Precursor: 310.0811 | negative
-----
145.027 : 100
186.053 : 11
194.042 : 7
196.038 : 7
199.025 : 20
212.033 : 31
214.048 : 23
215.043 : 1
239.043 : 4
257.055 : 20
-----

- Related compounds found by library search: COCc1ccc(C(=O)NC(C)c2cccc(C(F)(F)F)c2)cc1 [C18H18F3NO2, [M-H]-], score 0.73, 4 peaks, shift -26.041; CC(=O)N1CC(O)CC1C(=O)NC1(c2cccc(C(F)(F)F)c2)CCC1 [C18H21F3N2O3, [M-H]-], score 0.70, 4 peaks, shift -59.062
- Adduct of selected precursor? [M-H]-
- What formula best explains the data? C14H12F3N3O2
- Can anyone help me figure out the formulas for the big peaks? 257.055 C11H8F3N2O2-, 214.048 C10H7F3NO-, 212.033 C10H5F3NO-, 199.025 C9H4F3NO-, 196.038 C10H5F3N-, 194.042 C10H6F2NO-, 186.053 C9H7F3N-, 145.027 C7H4F3-
- How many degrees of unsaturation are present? 9
- Molecular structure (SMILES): N#CCCN1C(=O)CC(c2ccc(C(F)(F)F)cc2)NC1=O
- Instrument: Bruker timsTOF Pro 2
- Energy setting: 40 eV
- CCS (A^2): 166.6
